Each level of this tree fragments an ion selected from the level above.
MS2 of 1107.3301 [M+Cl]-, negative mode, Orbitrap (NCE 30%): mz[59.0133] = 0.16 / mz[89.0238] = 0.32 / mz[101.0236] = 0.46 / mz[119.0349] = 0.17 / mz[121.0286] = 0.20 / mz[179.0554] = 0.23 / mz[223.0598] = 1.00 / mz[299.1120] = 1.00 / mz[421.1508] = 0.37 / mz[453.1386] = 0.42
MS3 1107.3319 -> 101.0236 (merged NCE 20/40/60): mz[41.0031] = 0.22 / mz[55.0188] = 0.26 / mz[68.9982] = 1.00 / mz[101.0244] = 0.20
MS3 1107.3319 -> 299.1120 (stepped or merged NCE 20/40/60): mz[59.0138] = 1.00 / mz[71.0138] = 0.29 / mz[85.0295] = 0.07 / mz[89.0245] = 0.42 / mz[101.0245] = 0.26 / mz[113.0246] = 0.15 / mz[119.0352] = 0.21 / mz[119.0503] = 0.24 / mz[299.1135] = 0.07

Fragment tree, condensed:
C48H64ClO27- -(C44H59ClO24)-> C4H5O3-
C48H64ClO27- -(C34H45ClO20)-> C14H19O7-
{"formula": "C48H64O27", "smiles": "CC=C1C(OC2OC(CO)C(O)C(O)C2O)OC=C(C(=O)OC)C1CC(=O)OCC1OC(OCCc2ccc(OC(=O)CC3C(C(=O)OC)=COC(OC4OC(CO)C(O)C(O)C4O)C3=CC)cc2)C(O)C(O)C1O", "name": "GI-3"}
